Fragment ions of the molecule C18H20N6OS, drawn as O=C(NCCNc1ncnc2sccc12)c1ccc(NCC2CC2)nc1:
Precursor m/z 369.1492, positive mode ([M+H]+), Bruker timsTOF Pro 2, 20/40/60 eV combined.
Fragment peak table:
369.1503: 36 "C18H21N6OS+"
218.1298: 15 "C12H16N3O+"
175.0876: 100 "C10H11N2O+"
152.0285: 5 "C6H6N3S+"
147.0560: 4 "C8H7N2O+"
133.0403: 5 "C7H5N2O+"
121.0405: 23 "C6H5N2O+"
106.0533: 4 "C6H6N2+"
Ion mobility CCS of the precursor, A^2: 198.6
